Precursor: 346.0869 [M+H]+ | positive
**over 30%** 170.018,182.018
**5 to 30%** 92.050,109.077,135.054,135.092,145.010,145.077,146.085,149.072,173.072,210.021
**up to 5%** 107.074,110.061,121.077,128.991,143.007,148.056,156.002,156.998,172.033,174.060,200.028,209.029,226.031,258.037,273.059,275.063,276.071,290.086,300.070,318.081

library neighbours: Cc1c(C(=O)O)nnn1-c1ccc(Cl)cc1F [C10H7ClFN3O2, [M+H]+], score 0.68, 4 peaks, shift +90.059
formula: C16H13ClFN5O
groups: amide; benzene ring; pyridine; aryl fluoride; aryl chloride
smiles: Cc1ccnc(NC(=O)c2nnn(-c3ccc(Cl)cc3F)c2C)c1
instrument: Bruker timsTOF Pro 2
collision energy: 40 eV
ccs: 181.6
